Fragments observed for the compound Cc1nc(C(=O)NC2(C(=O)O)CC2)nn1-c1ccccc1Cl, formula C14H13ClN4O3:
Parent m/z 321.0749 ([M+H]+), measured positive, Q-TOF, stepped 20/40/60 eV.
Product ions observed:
(99.000 13)
(151.007 29)
(219.044 11) [C10H8ClN4+]
(220.028 53) [C10H7ClN3O+]
(233.060 11) [C11H10ClN4+]
(275.070 100) [C13H12ClN4O+]
(303.065 26) [C14H12ClN4O2+]
(321.075 20) [C14H14ClN4O3+]
